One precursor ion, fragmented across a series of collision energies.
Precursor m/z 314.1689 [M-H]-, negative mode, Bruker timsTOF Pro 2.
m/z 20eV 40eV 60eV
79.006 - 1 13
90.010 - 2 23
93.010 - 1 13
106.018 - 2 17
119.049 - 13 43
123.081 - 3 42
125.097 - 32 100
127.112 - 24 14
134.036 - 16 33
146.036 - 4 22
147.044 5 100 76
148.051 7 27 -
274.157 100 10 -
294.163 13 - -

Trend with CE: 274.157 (C15H20N3O2-) dominant early, 125.097 (C8H13O-) dominant late.
- Peak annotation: 294.163 C15H21FN3O2-; 274.157 C15H20N3O2-; 148.051 C7H6N3O-; 146.036 C7H4N3O-; 134.036 C6H4N3O-; 127.112 C8H15O-; 125.097 C8H13O-; 123.081 C8H11O-
- Composition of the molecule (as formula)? C15H23F2N3O2
- SMILES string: CCC1CCCCC1OCC(=O)Nc1c(C(F)F)n[nH]c1C
- What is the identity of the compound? N-[3-(difluoromethyl)-5-methyl-1H-pyrazol-4-yl]-2-[(2-ethylcyclohexyl)oxy]acetamide
